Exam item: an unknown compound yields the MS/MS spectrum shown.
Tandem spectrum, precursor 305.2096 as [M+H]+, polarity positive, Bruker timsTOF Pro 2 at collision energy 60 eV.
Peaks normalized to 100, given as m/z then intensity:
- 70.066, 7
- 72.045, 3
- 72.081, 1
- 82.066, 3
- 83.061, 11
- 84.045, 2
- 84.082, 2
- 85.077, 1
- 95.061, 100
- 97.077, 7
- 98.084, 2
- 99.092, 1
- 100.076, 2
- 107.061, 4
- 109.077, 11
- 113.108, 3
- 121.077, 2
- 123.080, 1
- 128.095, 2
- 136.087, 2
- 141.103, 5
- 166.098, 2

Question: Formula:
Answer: C15H24N6O
Question: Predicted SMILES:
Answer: Cn1ccnc1CN1CCN(Cc2nccn2C)CC(O)C1
